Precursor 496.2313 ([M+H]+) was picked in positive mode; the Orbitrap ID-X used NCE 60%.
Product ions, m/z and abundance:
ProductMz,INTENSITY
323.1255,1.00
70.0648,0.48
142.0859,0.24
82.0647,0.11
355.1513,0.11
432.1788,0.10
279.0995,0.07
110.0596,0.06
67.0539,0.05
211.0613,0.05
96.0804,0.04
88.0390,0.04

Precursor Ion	C24H30N7O5+
Formula	C24H29N7O5
Class	Benzenoids > Benzene and substituted derivatives > Phenylcarbamic acid esters
Smiles	COC(=O)Nc1ccc(-c2nc(N3CCOCC3)c3cnn(C4CCN(C(=O)OC)CC4)c3n2)cc1
